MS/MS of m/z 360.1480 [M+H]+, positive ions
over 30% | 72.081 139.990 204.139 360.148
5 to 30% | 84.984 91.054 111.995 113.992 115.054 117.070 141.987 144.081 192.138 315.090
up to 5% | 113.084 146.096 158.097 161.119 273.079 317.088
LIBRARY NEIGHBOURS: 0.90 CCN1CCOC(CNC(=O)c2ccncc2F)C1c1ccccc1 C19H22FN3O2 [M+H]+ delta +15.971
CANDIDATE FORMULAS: C19H22ClN3O2 (+1.9 ppm), C16H26Cl2F3N (+3.6 ppm), C10H26N5O5PS (+4.2 ppm), C16H22FNO7 (+7.5 ppm); 69 CHNOPSFCl formulas within 10 ppm
FORMULA: C19H22ClN3O2
DIAGNOSTIC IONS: 91.054 = benzyl/tropylium
SMILES: c1cc(C(=O)NCC2OCCN(CC)C2c2ccccc2)c(Cl)cn1
INSTRUMENT: Bruker timsTOF Pro 2
COLLISION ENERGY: 20/40/60 eV combined
CCS: 183.8
